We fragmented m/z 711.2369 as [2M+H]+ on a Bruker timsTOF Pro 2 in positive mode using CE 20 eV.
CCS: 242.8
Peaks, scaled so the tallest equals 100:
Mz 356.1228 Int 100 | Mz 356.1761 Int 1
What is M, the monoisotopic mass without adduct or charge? 355.1144
Which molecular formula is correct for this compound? C16H16F3N3O3
